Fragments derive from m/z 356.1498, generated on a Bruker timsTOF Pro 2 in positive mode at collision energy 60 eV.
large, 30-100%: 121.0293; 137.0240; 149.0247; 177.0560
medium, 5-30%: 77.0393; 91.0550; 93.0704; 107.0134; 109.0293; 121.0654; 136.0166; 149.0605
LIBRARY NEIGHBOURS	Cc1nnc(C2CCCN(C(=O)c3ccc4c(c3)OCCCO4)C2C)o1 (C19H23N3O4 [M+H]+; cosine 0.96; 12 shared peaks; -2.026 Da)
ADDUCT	[M+H]+
CANDIDATE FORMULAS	C20H21NO5 (+1.6 ppm), C18H18FN5O2 (-5.4 ppm), C13H21F4N5S (-8.0 ppm), C16H22F5NS (+9.0 ppm); 64 CHNOPSFCl formulas within 10 ppm
FORMULA	C20H21NO5
FRAGMENTS	177.0560 C10H9O3+; 149.0247 C8H5O3+; 121.0293 C7H5O2+
GROUPS	carboxylic acid, amide, benzene ring
SMILES	CC(CNC(=O)c1ccc2c(c1)OCCCO2)(C(=O)O)c1ccccc1
NAME	3-[(3,4-dihydro-2H-1,5-benzodioxepin-7-yl)formamido]-2-methyl-2-phenylpropanoic acid
